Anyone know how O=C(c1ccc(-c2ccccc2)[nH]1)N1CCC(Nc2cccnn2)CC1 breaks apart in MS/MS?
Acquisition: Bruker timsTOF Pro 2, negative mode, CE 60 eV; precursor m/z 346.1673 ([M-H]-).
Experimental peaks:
{"m_z": [93.0464, 94.0413, 120.0566, 141.0577, 142.0662, 146.0712, 167.0628, 177.1145],
 "abundance": [6, 100, 41, 5, 29, 5, 4, 20],
 "ann": ["C5H5N2-", "C4H4N3-", "C6H6N3-", "C10H7N-", "C10H8N-", "C8H8N3-", "C11H7N2-", "C9H13N4-"]}
Collision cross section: 184.3
